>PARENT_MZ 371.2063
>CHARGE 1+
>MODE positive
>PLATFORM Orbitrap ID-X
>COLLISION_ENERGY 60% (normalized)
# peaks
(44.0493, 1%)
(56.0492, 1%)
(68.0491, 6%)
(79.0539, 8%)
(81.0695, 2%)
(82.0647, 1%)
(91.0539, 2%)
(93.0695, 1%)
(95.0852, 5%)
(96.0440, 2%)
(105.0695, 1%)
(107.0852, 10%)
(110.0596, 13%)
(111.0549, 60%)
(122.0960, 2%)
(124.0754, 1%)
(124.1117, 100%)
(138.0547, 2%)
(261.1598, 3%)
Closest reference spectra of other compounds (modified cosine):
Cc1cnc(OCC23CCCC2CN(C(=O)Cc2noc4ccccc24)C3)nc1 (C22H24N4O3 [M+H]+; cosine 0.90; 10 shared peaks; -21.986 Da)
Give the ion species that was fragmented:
[M+H]+
Formula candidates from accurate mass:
C13H31FN6OS2 (+1.5 ppm), C12H27FN6O6 (+3.8 ppm), C20H26N4O3 (-4.0 ppm); 30 CHNOPSFCl formulas within 5 ppm
Based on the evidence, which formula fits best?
C20H26N4O3
Determine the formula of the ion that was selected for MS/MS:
C20H27N4O3+
How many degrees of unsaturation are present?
10
What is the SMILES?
Cc1cnc(OCC23CCCC2CN(C(=O)Cc2c(C)noc2C)C3)nc1
